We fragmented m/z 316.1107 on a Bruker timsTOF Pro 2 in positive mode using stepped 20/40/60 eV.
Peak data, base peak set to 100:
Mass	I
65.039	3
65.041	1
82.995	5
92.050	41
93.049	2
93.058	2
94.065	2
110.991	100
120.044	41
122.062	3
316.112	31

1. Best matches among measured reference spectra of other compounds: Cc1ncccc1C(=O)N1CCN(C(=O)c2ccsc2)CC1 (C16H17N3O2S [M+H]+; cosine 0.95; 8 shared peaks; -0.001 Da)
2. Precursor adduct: [M+H]+
3. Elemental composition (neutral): C16H17N3O2S
4. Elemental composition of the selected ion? C16H18N3O2S+
5. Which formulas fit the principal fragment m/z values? 122.062 C7H8NO+; 120.044 C7H6NO+; 110.991 C5H3OS+; 92.050 C6H6N+; 82.995 C4H3S+
6. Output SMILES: Cc1ccc(C(=O)N2CCN(C(=O)c3ccsc3)CC2)cn1
